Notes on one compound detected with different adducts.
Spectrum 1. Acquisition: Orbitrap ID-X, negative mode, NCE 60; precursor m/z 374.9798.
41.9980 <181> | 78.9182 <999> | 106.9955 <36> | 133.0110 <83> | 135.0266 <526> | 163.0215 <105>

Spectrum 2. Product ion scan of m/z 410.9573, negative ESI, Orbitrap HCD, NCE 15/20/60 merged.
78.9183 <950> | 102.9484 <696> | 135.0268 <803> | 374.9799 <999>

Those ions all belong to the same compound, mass 375.9871 from 374.9798 as [M-H]-, 375.9879 from 410.9573 as [M+Cl]-.
- What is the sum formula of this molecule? C16H13BrN2O2S
- Which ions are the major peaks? from the [M+Cl]- precursor, 374.9799 C16H12BrN2O2S-, 135.0268 C8H7S-, 78.9183 Br-
- Compound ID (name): 5-bromo-N-[2-(furan-2-yl)-2-(thiophen-3-yl)ethyl]pyridine-3-carboxamide
- Best-matching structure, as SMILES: c1ncc(C(=O)NCC(c2ccsc2)c2ccco2)cc1Br
